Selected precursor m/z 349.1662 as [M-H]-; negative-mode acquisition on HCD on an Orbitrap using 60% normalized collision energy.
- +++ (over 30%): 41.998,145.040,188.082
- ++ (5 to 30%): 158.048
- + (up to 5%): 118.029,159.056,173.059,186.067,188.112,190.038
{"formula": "C20H22N4O2", "groups": "urea; benzene ring; pyrimidine", "smiles": "Cc1cccc(CCNC(=O)N(C)Cc2nc3ccccc3c(=O)[nH]2)c1"}
